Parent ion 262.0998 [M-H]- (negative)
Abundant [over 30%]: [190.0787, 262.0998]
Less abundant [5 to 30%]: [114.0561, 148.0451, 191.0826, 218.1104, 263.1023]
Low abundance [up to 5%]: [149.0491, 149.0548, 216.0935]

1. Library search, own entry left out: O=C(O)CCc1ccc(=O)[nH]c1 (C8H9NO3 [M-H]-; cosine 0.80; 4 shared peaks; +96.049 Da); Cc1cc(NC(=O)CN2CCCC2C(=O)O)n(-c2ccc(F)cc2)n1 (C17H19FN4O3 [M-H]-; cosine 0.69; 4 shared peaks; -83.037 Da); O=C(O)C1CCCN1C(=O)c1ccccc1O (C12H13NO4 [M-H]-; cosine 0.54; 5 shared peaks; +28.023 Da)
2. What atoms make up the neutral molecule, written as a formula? C13H14FN3O2
3. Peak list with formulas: 218.1104 C12H13FN3-; 190.0787 C10H9FN3-; 148.0451 C8H5FN2-; 114.0561 C5H8NO2-
4. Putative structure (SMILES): O=C(O)C1CCCN1Cc1nc2c(F)cccc2[nH]1
5. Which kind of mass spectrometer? Bruker timsTOF Pro 2
6. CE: 20 eV
7. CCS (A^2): 157.9
